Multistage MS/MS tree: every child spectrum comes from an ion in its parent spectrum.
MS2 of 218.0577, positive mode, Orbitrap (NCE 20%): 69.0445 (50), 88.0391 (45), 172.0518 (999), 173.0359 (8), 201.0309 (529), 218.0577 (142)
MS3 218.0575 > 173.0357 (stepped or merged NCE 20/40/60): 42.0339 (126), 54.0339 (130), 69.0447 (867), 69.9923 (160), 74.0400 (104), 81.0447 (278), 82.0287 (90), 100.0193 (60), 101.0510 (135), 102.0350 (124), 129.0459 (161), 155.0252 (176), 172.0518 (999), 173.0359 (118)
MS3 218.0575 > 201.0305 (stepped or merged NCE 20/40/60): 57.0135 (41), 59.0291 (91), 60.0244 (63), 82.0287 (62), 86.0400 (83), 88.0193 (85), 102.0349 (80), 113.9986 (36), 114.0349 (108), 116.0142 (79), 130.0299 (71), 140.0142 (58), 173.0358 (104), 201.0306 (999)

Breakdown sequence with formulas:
C7H9FN3O4+ -(CH3NO)-> C6H6FN2O3+
C7H9FN3O4+ -(H3N)-> C7H6FN2O4+
1. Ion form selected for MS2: [M+H]+
2. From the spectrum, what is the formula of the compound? C7H8FN3O4
3. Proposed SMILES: NC(Cn1cc(F)c(=O)[nH]c1=O)C(=O)O
4. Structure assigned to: (S)-(-)-5-fluorowillardiine
